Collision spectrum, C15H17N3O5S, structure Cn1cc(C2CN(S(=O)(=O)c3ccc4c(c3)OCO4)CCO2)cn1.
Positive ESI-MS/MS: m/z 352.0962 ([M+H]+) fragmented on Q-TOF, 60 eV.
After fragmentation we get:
HIGH (>30%): m/z 95.061,107.061,109.076,111.056,121.029,136.088,137.024
MID (5-30%): m/z 83.060
Ion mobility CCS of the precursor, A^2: 180.4
